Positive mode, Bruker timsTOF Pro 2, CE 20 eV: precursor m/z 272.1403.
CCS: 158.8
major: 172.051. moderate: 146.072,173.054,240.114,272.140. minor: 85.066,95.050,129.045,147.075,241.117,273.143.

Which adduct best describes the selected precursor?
[M+H]+
Monoisotopic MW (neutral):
271.1321
What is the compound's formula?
C15H17N3O2
Exercise: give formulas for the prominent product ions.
240.114 C14H14N3O+, 172.051 C9H6N3O+, 146.072 C8H8N3+
Observed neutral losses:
CH4O (methanol) to 240.114
Exam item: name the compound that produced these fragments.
2-(1-methoxycyclobutyl)-N-(1,6-naphthyridin-5-yl)acetamide
2D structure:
COC1(CC(=O)Nc2nccc3ncccc23)CCC1
